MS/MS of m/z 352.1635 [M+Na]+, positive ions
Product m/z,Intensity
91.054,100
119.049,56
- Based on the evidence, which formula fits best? C18H23N3O3
- Proposed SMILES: COCc1nc(C2CCCCCN2C(=O)c2cccc(C)c2)no1
- Which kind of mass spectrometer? Bruker timsTOF Pro 2
- Collision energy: 60 eV
- CCS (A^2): 185.9
